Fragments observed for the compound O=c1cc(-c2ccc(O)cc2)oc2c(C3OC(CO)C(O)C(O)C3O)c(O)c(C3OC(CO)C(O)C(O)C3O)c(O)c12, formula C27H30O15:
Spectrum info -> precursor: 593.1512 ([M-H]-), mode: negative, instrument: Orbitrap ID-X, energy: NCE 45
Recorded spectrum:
Big peaks:
353.064; 383.074
Mid-size peaks:
285.039; 297.075; 311.054; 325.069; 365.064; 395.074
